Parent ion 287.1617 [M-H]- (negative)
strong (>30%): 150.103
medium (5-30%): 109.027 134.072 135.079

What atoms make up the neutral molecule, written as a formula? C14H20N6O
Label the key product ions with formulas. 150.103 C8H12N3-, 135.079 C7H9N3-, 134.072 C7H8N3-
Annotation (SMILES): CC(C)(C)c1ncc(NC(=O)NCc2cnn(C)c2)cn1
Instrument: Orbitrap ID-X
CE: NCE 60%
